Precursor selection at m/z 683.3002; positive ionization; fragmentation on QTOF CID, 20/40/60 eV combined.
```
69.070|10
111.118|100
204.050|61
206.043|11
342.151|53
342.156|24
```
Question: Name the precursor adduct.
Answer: [2M+H]+
Question: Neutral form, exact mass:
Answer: 341.1461
Question: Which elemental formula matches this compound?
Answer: C17H24FNO3S
Question: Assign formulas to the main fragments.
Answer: 111.118 C8H15+, 69.070 C5H9+
Question: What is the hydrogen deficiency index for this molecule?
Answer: 6
Question: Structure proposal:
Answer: CC1(C)CCC(C(=O)NCCS(=O)(=O)c2ccc(F)cc2)CC1
